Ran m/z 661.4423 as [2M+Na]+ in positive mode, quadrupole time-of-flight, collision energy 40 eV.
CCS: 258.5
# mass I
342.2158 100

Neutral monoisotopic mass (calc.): 319.2260. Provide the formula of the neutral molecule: C18H29N3O2. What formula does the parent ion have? C36H58N6NaO4+. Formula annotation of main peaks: 342.2158 C18H29N3NaO2+.
